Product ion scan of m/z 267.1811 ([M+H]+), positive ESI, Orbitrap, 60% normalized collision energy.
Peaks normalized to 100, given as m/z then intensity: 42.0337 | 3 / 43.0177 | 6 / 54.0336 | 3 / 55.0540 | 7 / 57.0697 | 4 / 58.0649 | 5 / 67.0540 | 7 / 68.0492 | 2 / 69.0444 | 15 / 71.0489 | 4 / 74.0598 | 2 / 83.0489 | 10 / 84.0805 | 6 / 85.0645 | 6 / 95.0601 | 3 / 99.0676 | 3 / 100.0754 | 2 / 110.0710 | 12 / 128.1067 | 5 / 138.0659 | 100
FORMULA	C13H22N4O2
GROUPS	urea; pyrazole
SMILES	CCN(CC1CCCO1)C(=O)Nc1cc(C)nn1C
